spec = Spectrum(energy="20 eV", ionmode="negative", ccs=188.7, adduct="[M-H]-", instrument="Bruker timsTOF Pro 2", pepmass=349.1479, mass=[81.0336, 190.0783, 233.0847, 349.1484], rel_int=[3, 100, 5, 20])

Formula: C20H19FN4O
Name: 1-(2,3-dihydro-1H-inden-2-yl)-3-{1-[(4-fluorophenyl)methyl]-1H-pyrazol-5-yl}urea
Smiles: O=C(Nc1ccnn1Cc1ccc(F)cc1)NC1Cc2ccccc2C1
